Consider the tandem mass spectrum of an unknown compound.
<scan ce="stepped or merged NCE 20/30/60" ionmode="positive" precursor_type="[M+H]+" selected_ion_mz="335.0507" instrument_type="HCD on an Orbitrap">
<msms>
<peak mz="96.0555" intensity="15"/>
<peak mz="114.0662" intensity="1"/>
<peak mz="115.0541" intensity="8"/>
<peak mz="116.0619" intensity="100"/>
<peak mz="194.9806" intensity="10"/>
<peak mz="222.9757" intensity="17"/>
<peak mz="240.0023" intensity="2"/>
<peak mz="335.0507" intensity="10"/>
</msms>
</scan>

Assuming [M+H]+, subtracting the adduct gives 335.0507 - 1.0073 = 334.0434 Da for the neutral.
Elemental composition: C14H15BrN4O, +1.5 ppm, RDBE 9.
Assign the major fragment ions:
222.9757 C10H8BrO+, loss of C4H8N4
194.9806 C9H8Br+, loss of C5H8N4O
116.0619 C9H8+, loss of C5H8BrN4O
115.0541 C9H7+, loss of C5H9BrN4O
96.0555 C4H6N3+, loss of C10H10BrNO
Pieces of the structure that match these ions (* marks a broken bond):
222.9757 *C(=O)C1(c2cccc(Br)c2)CC1
194.9806 *C1(c2cccc(Br)c2)CC1
116.0619 *c1cccc(C2(*)CC2)c1
115.0541 *c1cccc(C2(*)CC2)c1
Record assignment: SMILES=c1n[nH]c(C(C)NC(=O)C2(c3cccc(Br)c3)CC2)n1; formula=C14H15BrN4O
